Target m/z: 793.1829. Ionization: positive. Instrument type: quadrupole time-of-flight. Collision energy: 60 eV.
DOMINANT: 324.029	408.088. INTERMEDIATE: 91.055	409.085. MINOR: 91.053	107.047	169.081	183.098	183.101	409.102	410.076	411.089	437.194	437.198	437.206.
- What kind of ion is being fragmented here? [2M+Na]+
- Empirical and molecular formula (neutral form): C18H18F3NO3S
- Translate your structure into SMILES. C(c1ccccc1)N(C(CO)C1CC1)S(=O)(=O)c1c(F)cc(F)cc1F
- Any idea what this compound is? N-benzyl-N-(1-cyclopropyl-2-hydroxyethyl)-2,4,6-trifluorobenzene-1-sulfonamide
